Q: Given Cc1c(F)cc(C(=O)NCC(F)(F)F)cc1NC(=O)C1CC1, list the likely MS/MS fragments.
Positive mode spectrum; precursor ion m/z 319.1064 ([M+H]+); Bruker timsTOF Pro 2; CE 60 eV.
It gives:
strong (>30%): 69.033 [C4H5O+] 122.041 124.055 [C7H7FN+] 134.040 [C8H5FN+] 135.049 149.063 [C9H8FN+] 152.051 [C8H7FNO+] 163.044 164.088 178.029 [C9H5FNO2+]
medium (5-30%): 95.032 97.045 123.059 124.115 127.054 145.045 162.037 163.038
Ion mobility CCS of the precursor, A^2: 179.4
